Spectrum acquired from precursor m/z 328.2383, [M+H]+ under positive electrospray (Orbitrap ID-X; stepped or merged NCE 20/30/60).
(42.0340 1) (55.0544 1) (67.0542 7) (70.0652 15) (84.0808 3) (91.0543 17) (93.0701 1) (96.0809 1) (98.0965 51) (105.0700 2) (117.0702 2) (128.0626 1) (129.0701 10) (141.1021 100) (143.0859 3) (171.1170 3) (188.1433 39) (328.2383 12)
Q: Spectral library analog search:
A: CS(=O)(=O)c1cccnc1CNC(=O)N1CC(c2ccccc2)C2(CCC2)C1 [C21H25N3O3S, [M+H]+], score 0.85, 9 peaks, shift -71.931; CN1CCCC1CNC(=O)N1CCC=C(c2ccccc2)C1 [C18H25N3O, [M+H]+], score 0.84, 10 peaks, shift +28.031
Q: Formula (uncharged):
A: C20H29N3O
Q: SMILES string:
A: CN1CCCC(NC(=O)N2C3CCC2CC(c2ccccc2)C3)C1
